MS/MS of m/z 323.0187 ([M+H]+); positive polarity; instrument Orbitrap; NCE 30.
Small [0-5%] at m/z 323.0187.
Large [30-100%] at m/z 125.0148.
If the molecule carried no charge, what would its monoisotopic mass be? 322.0114. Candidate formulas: C13H11ClN4S2 (+0.2 ppm), C18H10O2S2 (-2.5 ppm), C9H9F2N4O3PS (+4.1 ppm); 52 CHNOPSFCl formulas within 5 ppm. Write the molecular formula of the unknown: C13H11ClN4S2. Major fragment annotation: 125.0148 C7H6Cl+. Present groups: nitrile; thioether; benzene ring; pyrimidine; aryl chloride. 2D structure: CSc1nc(N)nc(SCc2ccccc2Cl)c1C#N.
